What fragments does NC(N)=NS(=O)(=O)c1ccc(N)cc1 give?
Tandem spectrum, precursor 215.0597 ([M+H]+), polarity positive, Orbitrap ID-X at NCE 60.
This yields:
{"mz_values": [65.0382,92.0491,108.0440,60.0553,80.0491,110.0597,43.0289], "intensity_values": [999,868,556,436,203,170,65]}
